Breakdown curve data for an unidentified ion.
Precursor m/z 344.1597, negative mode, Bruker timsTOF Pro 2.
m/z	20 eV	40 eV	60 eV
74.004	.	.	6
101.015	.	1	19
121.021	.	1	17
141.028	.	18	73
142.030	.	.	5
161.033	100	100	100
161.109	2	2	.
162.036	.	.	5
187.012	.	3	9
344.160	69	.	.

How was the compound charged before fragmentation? [M-H]-
Which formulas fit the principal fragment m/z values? 161.033 C6H4F3N2-, 121.021 C6H2FN2-
Top-ranked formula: C16H22F3N3O2
Candidate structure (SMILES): CC(C)CC1(CO)CCCN1C(=O)Nc1ccc(C(F)(F)F)nc1
